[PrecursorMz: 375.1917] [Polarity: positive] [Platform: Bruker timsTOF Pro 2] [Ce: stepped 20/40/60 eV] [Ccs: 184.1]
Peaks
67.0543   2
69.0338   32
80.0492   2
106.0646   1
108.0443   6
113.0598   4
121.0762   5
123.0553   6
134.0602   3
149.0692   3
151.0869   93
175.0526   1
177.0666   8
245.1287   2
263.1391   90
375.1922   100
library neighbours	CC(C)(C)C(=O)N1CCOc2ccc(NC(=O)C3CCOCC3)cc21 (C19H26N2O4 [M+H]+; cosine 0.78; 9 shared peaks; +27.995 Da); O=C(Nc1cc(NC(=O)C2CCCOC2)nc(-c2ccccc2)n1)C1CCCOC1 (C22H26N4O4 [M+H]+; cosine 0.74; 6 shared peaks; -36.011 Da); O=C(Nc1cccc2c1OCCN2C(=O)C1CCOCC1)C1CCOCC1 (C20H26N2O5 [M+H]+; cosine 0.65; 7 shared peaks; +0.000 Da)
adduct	[M+H]+
candidate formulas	C20H26N2O5 (+0.7 ppm), C21H30N2S2 (-1.7 ppm), C18H31FN2OS2 (-4.7 ppm), C18H25F3N2O3 (+7.2 ppm), C17H27F5O3 (-9.7 ppm); 74 CHNOPSFCl formulas within 10 ppm
formula	C20H26N2O5
smiles	O=C(CC1CCOC1)Nc1cccc2c1OCCN2C(=O)CC1CCOC1
